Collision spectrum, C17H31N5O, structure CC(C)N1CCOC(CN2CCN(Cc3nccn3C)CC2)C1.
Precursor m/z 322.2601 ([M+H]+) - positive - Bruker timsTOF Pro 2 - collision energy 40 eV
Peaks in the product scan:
70.066 21 C4H8N+
86.097 2 C5H12N+
95.061 50 C5H7N2+
98.085 8 C5H10N2+
99.093 6 C5H11N2+
100.113 3 C6H14N+
113.108 100 C6H13N2+
140.108 7 C8H14NO+
142.123 3 C8H16NO+
Collision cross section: 179.6
